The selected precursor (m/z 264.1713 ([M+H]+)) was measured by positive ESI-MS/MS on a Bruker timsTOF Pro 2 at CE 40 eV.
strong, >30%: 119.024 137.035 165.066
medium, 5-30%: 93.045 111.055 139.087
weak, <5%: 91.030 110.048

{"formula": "C14H21N3O2", "smiles": "CCn1cc(NC(=O)NC2CCCCC2)ccc1=O"}
